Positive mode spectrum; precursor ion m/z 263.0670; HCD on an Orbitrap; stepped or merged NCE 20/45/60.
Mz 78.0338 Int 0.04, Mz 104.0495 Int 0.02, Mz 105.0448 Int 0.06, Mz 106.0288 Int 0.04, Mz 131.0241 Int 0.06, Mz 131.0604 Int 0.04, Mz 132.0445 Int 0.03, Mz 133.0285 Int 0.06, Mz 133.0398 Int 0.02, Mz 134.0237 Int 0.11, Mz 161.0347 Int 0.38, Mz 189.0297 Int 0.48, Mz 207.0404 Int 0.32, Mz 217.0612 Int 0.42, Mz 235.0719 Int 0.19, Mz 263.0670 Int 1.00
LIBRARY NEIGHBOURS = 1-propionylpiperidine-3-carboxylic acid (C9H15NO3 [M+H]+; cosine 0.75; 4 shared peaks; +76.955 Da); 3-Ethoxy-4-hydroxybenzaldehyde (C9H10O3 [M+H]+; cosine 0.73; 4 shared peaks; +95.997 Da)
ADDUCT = [M+H]+
NEUTRAL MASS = 262.0590
FORMULA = C12H10N2O5
PRECURSOR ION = C12H11N2O5+
FRAGMENTS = 217.0612 C11H9N2O3+; 189.0297 C9H5N2O3+; 161.0347 C8H5N2O2+
CLASS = Benzodiazines
GROUPS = carboxylic acid; benzene ring
SMILES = CCn1nc(C(=O)O)c(=O)c2cc3c(cc21)OCO3
NAME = cinoxacin
